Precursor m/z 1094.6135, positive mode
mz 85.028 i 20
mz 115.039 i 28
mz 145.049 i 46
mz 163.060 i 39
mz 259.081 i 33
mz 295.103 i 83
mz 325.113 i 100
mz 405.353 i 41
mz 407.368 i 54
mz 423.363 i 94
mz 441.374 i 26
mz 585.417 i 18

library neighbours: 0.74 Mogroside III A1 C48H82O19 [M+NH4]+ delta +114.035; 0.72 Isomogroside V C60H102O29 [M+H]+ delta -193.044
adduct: [M+NH4]+
formula: C53H88O22
fragments: 585.417 C36H57O6+, 325.113 C12H21O10+, 295.103 C11H19O9+, 259.081 C11H15O7+, 163.060 C6H11O5+, 145.049 C6H9O4+, 115.039 C5H7O3+, 85.028 C4H5O2+
smiles: CC1(C)CCC2(COC3OC(CO)C(O)C(O)C3O)C(O)CC3(C)C(=CCC4C5(C)CCC(OC6OC(COC7OC(COC8OCC(O)C(O)C8O)C(O)C(O)C7O)C(O)C(O)C6O)C(C)(C)C5CCC43C)C2C1
instrument: Orbitrap ID-X
collision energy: NCE 20
